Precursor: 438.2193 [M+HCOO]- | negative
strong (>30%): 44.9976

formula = C24H28FN3O
smiles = CC(NC(=O)C1CCN(Cc2cn(C)c3ccccc23)CC1)c1ccc(F)cc1
instrument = Orbitrap ID-X
collision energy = NCE 20
